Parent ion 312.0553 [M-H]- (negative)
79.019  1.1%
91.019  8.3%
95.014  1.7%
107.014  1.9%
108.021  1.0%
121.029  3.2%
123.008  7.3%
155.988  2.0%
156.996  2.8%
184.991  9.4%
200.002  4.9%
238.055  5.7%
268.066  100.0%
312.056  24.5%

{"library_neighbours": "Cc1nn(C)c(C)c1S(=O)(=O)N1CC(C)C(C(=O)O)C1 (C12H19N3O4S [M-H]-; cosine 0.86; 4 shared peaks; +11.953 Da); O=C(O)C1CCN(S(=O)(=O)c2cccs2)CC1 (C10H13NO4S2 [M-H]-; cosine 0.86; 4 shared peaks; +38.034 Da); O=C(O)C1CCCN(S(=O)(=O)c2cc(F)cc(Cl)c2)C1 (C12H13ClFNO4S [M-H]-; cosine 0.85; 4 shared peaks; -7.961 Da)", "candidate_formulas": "C13H15NO6S (+1.8 ppm), C14H11N5O2S (-2.5 ppm), C8H10F3N5O5 (-2.6 ppm); 63 CHNOPSFCl formulas within 10 ppm", "formula": "C13H15NO6S", "fragments": "268.066 C12H14NO4S-, 184.991 C7H5O4S-, 91.019 C6H3O-", "neutral_losses": "CO2 (carbon dioxide) to 268.066", "smiles": "O=C(O)C1CCCN(S(=O)(=O)c2cccc3c2OCO3)C1", "instrument": "Bruker timsTOF Pro 2", "collision_energy": "20/40/60 eV combined", "ccs": "161.1"}
